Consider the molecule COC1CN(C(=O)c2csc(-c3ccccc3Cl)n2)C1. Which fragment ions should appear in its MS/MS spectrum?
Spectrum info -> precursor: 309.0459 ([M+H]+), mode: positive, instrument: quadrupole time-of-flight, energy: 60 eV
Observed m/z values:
{221.9795 23 | 193.9835 98 | 166.9722 16 | 162.0114 29 | 159.0143 61 | 158.0066 11 | 154.9721 10 | 150.0111 100 | 137.0029 12 | 123.0000 19 | 114.0341 11 | 111.0000 23}
